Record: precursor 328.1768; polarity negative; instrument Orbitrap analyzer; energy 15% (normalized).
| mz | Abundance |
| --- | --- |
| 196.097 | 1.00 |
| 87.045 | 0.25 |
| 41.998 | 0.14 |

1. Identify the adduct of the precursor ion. [M-H]-
2. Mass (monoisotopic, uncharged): 329.1838
3. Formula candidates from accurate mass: C16H27NO6 (+0.7 ppm), C12H24ClN9 (-0.7 ppm), C14H29F2NO3S (+1.4 ppm), C13H28FNO7 (-2.7 ppm); 15 CHNOPSFCl formulas within 5 ppm
4. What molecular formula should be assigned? C16H27NO6
5. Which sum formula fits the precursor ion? C16H26NO6-
6. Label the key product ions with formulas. 196.097 C10H14NO3-; 87.045 C4H7O2-; 41.998 CNO-
7. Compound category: Organic acids and derivatives > Carboxylic acids and derivatives > Amino acids, peptides, and analogues
8. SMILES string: CC(OC(=O)NCC1(CC(=O)O)CCCCC1)OC(=O)C(C)C
9. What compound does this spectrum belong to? Gabapentin enacarbil
